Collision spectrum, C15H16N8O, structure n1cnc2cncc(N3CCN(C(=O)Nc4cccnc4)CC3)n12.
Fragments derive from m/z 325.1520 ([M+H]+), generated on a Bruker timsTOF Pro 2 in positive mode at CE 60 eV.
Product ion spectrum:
Abundant (> 30 %): m/z 121.040 [C6H5N2O+]
Less abundant (5–30 %): m/z 78.034 [C5H4N+],95.060 [C5H7N2+]
Low abundance (≤ 5 %): m/z 66.034 [C4H4N+],93.045 [C5H5N2+],94.029 [C5H4NO+],109.051,162.078 [C7H8N5+]
